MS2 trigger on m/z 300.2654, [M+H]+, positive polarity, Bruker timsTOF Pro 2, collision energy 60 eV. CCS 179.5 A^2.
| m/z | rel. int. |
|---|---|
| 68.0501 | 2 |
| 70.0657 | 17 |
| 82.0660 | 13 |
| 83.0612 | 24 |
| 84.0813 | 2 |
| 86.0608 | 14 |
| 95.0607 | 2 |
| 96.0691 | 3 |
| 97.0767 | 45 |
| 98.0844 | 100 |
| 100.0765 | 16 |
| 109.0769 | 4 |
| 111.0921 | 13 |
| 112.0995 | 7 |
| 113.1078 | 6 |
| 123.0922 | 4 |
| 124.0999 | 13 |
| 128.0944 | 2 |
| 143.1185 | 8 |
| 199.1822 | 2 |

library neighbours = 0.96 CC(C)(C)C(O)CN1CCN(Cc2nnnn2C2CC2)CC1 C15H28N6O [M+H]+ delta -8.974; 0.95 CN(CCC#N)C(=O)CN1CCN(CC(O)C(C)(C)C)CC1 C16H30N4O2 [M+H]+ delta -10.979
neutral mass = 299.2573
formula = C16H33N3O2
fragments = 98.0844 C5H10N2+, 97.0767 C5H9N2+, 83.0612 C4H7N2+
groups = amide; alcohol; tertiary amine; piperazine
smiles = CCC(C)NC(=O)CN1CCN(CC(O)C(C)(C)C)CC1
